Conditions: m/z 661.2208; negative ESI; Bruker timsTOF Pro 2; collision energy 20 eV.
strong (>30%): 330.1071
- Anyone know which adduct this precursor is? [2M-H]-
- Suggest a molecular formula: C14H16F3N3O3
